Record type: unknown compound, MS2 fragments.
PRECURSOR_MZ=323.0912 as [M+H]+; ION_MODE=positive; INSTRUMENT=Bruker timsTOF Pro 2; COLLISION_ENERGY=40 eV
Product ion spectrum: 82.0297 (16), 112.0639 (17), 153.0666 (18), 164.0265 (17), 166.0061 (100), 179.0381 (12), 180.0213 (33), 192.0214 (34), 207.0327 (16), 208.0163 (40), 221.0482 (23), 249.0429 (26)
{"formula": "C14H15ClN4O3", "groups": "amide, aniline nitrogen, benzene ring, pyrimidine, aryl chloride", "smiles": "Cn1c(CNc2cc(Cl)ccc2C(N)=O)cc(=O)n(C)c1=O"}
